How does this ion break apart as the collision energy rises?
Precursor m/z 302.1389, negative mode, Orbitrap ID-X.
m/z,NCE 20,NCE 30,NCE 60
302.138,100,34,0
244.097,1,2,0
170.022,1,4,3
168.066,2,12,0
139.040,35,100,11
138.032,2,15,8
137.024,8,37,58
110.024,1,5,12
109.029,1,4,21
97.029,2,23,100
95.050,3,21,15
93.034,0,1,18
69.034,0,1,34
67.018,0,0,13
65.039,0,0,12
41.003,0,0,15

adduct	[M-H]-
fragments	168.066 C8H10NO3-, 139.040 C7H7O3-, 138.032 C7H6O3-, 137.024 C7H5O3-, 109.029 C6H5O2-, 95.050 C6H7O-, 93.034 C6H5O-, 69.034 C4H5O-
formula	C17H21NO4
smiles	CC(Cc1ccc(O)cc1)NCC(O)c1cc(O)cc(O)c1
name	fenoterol
